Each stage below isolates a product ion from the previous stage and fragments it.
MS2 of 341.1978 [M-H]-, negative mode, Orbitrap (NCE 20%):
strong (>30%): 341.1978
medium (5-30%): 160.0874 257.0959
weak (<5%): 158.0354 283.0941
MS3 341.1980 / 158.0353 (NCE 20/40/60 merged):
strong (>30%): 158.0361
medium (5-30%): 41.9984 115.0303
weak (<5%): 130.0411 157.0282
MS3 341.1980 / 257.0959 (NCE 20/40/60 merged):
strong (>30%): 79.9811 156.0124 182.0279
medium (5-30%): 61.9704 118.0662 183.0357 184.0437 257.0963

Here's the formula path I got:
C19H25N4O2-, minus C11H21NO gives C8H4N3O-
FORMULA: C19H26N4O2
SMILES: CCn1ncc2ccc(NC(=O)N3CCCC3C3CCOCC3)cc21
